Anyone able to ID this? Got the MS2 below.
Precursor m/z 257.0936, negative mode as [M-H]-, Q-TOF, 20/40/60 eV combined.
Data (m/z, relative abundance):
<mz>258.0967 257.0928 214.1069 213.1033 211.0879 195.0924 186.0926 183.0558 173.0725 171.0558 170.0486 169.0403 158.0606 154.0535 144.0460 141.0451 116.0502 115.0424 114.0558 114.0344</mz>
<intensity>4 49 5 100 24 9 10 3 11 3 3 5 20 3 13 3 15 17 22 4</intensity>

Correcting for [M-H]-, the parent compound comes out at 257.0936 + 1.0073 = 258.1009 Da.
Considering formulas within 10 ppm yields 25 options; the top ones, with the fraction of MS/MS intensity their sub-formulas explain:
C7H20ClN4O2P -1.4 ppm, 90%
C14H14N2O3 +1.7 ppm, 96%
C11H15FN2O4 -2.7 ppm, 81%
C8H15N6O2P +5.7 ppm, 93%
C7H11FN8O2 +7.7 ppm, 81%
m/z 195.0924 cannot arise from C8H15N6O2P, but from C14H14N2O3 it is readily C13H11N2-.
Best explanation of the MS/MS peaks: C14H14N2O3 (+1.7 ppm, RDBE 9).
Formulas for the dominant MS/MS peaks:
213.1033 C13H13N2O-, loss of carbon dioxide (CO2)
211.0879 C13H11N2O-, loss of formic acid (or H2O + CO) (CH2O2)
158.0606 C10H8NO-, loss of C4H5NO2
144.0460 C9H6NO-, loss of C5H7NO2
116.0502 C8H6N-, loss of C6H7NO3
115.0424 C8H5N-, loss of C6H8NO3
114.0558 C5H8NO2-, loss of C9H5NO
Fragments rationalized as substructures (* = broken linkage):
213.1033 *CN(C(=O)c1ccc2[nH]ccc2c1)C1CC1
211.0879 *CN(C(=O)c1ccc2[nH]ccc2c1)C1CC1
144.0460 *C(=O)c1ccc2[nH]ccc2c1
116.0502 *c1ccc2[nH]ccc2c1
The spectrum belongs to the C14H14N2O3 compound O=C(O)CN(C(=O)c1ccc2[nH]ccc2c1)C1CC1.
